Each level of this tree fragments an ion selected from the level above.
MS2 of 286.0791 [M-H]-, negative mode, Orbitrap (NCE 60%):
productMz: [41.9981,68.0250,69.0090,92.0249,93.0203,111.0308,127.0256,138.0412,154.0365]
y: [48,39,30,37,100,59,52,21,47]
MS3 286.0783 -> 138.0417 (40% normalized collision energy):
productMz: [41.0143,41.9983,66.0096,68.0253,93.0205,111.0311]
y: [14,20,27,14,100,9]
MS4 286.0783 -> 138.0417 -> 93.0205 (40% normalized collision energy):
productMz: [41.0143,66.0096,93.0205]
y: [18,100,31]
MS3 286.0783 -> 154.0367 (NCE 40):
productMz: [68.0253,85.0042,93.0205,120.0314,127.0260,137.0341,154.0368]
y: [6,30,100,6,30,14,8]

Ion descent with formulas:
C9H12N5O6- -(C5H8O5)-> C4H4N5O- -(CH3NO)-> C3HN4-
C9H12N5O6- -(C5H8O4)-> C4H4N5O2-
1. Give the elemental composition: C9H13N5O6
2. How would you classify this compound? Organic oxygen compounds > Organooxygen compounds > Carbohydrates and carbohydrate conjugates
3. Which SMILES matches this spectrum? Nc1ncnc(NC2OC(CO)C(O)C2O)c1[N+](=O)[O-]
4. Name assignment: Clitocine
5. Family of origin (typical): Tricholomataceae
